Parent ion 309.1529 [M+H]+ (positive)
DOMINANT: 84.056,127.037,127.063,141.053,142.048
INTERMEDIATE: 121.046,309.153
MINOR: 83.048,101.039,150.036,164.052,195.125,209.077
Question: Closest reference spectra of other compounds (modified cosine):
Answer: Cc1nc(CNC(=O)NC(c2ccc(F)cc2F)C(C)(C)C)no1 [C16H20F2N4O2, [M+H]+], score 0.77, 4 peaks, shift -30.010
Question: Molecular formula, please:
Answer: C15H18F2N4O
Question: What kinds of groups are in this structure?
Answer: amide, benzene ring, aryl fluoride
Question: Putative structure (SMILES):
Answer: Cn1nncc1C(=O)NC(c1ccc(F)cc1F)C(C)(C)C
Question: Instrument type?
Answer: Bruker timsTOF Pro 2
Question: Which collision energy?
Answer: 40 eV
Question: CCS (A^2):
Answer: 175.0
